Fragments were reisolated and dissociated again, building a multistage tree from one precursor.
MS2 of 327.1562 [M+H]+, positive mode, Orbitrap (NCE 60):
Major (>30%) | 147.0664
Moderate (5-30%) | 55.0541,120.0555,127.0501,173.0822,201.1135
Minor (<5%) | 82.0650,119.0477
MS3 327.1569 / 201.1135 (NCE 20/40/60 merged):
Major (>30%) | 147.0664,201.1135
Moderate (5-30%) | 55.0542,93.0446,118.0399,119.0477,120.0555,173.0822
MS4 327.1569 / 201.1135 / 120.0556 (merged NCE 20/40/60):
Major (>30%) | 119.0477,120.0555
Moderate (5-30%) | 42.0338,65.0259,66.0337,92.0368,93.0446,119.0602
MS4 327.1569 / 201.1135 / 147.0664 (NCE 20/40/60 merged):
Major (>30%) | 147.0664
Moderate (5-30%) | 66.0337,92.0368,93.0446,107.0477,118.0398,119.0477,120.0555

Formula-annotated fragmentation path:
C16H19N6O2+, minus C5H6N2O2 gives C11H13N4+, minus C5H7N gives C6H6N3+
C16H19N6O2+, minus C5H6N2O2 gives C11H13N4+, minus C4H6 gives C7H7N4+
- Determine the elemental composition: C16H18N6O2
- Identify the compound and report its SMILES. COc1cnc(OC2CCN(c3ccc4nccn4n3)CC2)nc1
- Assigned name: 2-[(1-{imidazo[1,2-b]pyridazin-6-yl}piperidin-4-yl)oxy]-5-methoxypyrimidine
